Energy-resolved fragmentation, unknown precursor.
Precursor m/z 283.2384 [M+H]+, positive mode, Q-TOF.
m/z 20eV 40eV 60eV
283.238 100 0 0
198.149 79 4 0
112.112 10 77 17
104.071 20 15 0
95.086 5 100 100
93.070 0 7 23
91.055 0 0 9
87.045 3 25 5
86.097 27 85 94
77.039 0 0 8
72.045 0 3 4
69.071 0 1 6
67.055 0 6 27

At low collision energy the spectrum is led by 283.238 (C16H31N2O2+); at high energy, 95.086 (C7H11+) takes over.
Q: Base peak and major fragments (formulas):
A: 198.149 C11H20NO2+, 112.112 C7H14N+, 104.071 C4H10NO2+, 95.086 C7H11+, 93.070 C7H9+, 87.045 C4H7O2+, 86.097 C5H12N+, 67.055 C5H7+
Q: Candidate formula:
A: C16H30N2O2
Q: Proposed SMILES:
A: COCCC(=O)NCC1(N2CCCCC2)CCCCC1
